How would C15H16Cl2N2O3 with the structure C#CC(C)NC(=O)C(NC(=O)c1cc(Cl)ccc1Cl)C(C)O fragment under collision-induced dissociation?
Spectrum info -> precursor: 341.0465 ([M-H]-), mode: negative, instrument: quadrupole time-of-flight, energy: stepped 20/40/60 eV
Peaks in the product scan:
151.052	100	C7H7N2O2-
166.006	36	C8H5ClNO-
227.962	35	C9H4Cl2NO2-
297.020	34	C13H11Cl2N2O2-
109.041	30
183.973	10	C8H4Cl2N-
218.038	10
144.959	6
144.962	5	C6H3Cl2-
108.045	4	C6H6NO-
95.062	3	C5H7N2-
125.034	3	C5H5N2O2-
